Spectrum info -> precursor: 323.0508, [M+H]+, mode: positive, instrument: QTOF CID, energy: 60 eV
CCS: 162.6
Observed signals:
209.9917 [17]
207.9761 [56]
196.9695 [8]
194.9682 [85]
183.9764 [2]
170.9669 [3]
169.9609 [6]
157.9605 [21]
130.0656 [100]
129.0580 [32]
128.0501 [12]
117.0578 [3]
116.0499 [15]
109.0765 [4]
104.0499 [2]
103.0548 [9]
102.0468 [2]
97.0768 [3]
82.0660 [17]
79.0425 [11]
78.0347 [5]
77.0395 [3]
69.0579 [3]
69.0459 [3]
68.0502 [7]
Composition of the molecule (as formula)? C13H15BrN4O. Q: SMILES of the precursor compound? Cc1noc(CN2CCCC2c2cncc(Br)c2)n1. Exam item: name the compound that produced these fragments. 3-bromo-5-{1-[(3-methyl-1,2,4-oxadiazol-5-yl)methyl]pyrrolidin-2-yl}pyridine.
